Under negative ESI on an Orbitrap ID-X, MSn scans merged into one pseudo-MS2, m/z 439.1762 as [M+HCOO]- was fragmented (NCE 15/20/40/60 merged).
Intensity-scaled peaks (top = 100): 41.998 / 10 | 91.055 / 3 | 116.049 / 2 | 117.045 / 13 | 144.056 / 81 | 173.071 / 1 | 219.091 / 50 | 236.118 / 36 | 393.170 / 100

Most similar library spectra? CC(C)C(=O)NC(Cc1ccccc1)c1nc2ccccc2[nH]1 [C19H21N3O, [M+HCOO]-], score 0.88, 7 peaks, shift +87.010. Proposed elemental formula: C25H22N4O. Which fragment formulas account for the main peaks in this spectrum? 393.170 C25H21N4O-, 219.091 C15H11N2-, 144.056 C8H6N3-. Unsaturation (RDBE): 17. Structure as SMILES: O=C(Cn1ccc2ccccc21)NC(Cc1ccccc1)c1nc2ccccc2[nH]1.
